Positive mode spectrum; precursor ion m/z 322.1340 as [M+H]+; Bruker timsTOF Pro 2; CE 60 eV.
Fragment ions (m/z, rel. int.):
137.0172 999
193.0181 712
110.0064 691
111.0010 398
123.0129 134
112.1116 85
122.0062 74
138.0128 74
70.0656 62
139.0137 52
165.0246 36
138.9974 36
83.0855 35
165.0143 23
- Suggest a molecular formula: C14H19N5O2S
- Predicted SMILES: CCC1(O)CCN(C(=O)Nc2c[nH]nc2-c2nccs2)CC1
